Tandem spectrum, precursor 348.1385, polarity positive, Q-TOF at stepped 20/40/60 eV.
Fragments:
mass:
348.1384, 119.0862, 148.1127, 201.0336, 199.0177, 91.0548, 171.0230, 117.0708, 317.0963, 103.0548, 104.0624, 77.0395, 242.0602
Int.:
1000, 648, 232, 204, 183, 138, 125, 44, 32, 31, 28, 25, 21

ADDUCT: [M+H]+
CANDIDATE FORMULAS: C9H23ClFN7O2S (+1.7 ppm), C17H21N3O3S (+2.5 ppm), C16H23ClFNO4 (+3.6 ppm), C12H25ClF2N3O2P (-8.3 ppm), C14H23ClFN5S (-9.9 ppm); 73 CHNOPSFCl formulas within 10 ppm
FORMULA: C17H21N3O3S
DIAGNOSTIC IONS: 91.0548 = benzyl/tropylium, 77.0395 = phenyl
RDBE: 9
GROUPS: amide; sulfonamide; benzene ring; pyridine
NAME: N-[(2,3-dimethylphenyl)methyl]-N,2-dimethyl-5-sulfamoylpyridine-3-carboxamide
SMILES: Cc1cccc(CN(C)C(=O)c2cc(S(N)(=O)=O)cnc2C)c1C
